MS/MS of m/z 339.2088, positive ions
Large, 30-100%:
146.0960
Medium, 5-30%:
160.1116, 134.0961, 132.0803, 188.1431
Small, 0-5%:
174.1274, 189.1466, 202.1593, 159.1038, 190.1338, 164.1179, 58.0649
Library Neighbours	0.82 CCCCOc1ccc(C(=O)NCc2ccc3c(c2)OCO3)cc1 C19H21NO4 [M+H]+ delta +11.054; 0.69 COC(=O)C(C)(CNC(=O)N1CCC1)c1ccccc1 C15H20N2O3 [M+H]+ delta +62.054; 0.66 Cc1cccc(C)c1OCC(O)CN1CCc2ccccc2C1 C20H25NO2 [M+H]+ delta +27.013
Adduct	[M+H]+
Formula	C18H30N2O2S
Fragments	202.1593 C14H20N+; 188.1431 C13H18N+; 174.1274 C12H16N+; 160.1116 C11H14N+; 159.1038 C11H13N+; 146.0960 C10H12N+; 134.0961 C9H12N+; 132.0803 C9H10N+
Groups	aniline nitrogen; sulfonamide; benzene ring
Smiles	CCCN1CCCc2cc(CCNS(=O)(=O)CC(C)C)ccc21
Instrument	Orbitrap ID-X
Collision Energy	NCE 60
